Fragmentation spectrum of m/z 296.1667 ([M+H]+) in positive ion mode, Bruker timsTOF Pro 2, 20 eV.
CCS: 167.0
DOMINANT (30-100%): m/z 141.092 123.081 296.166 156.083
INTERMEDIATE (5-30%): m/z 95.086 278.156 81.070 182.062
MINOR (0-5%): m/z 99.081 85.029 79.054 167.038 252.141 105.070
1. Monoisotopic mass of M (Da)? 295.1584
2. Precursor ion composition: C16H23FNO3+
3. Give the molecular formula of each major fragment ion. 278.156 C16H21FNO2+, 156.083 C8H11FNO+, 141.092 C8H13O2+, 95.086 C7H11+, 81.070 C6H9+
4. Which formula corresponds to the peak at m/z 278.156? C16H21FNO2+
5. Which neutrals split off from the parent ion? H2O (water) to 278.156
6. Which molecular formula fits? C16H22FNO3
7. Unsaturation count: 6
8. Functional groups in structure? amide, methoxy, benzene ring, aryl fluoride
9. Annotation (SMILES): COc1cc(F)ccc1N(C)C(=O)CCC1CCC(C)O1
